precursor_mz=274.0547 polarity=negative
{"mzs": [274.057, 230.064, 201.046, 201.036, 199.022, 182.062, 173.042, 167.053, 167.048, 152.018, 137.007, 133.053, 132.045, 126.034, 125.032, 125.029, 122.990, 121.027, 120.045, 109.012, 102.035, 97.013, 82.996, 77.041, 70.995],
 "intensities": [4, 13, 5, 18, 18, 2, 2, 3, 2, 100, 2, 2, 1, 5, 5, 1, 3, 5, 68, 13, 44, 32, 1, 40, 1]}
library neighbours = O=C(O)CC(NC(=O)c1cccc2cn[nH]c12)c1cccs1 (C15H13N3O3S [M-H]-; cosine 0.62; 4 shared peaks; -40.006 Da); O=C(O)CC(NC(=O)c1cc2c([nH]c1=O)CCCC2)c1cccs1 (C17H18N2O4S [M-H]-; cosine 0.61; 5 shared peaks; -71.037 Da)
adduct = [M-H]-
candidate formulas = C14H13NO3S (+1.3 ppm), C14H11ClFN3 (-2.1 ppm), C7H10FN7O2S (+6.9 ppm), C6H9F4N5O3 (-7.9 ppm); 34 CHNOPSFCl formulas within 10 ppm
formula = C14H13NO3S
fragments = 230.064 C13H12NOS-; 152.018 C7H6NOS-; 126.034 C9H4N-; 120.045 C7H6NO-; 109.012 C6H5S-; 102.035 C7H4N-; 97.013 C5H5S-; 77.041 C6H5-
neutral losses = CO2 (carbon dioxide) to 230.064
groups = carboxylic acid; amide; benzene ring; thiophene
smiles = c1(C(=O)O)cccc(C(=O)NCCc2ccsc2)c1
instrument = Bruker timsTOF Pro 2
collision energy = 40 eV
ccs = 170.2
